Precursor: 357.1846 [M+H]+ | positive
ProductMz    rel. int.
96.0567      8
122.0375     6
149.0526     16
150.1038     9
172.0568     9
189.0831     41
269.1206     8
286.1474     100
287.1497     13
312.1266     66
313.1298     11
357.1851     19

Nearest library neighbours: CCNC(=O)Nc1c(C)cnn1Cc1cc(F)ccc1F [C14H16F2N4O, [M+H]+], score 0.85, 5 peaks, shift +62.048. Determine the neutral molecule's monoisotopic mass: 356.1761. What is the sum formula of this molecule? C18H21FN6O. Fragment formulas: 312.1266 C16H15FN5O+, 286.1474 C15H17FN5+, 189.0831 C11H10FN2+. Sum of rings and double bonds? 11. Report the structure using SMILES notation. c1(C2CCCN(c3cccc(F)c3C#N)C2)n[nH]cc1NC(=O)NCC. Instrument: Bruker timsTOF Pro 2. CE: 20/40/60 eV combined. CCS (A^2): 183.4.
